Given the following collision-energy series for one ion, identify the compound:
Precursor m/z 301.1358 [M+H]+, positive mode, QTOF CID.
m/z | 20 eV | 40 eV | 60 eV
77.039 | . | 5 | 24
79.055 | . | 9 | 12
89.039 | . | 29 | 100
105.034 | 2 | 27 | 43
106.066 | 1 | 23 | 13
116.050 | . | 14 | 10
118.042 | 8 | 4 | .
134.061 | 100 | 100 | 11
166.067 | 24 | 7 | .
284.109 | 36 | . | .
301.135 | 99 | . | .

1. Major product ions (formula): 284.109 C17H15FNO2+; 166.067 C9H9FNO+; 134.061 C8H8NO+; 106.066 C7H8N+
2. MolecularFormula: C17H17FN2O2
3. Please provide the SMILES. CC1CN(C(=O)c2ccc(CN)cc2)c2ccc(F)cc2O1
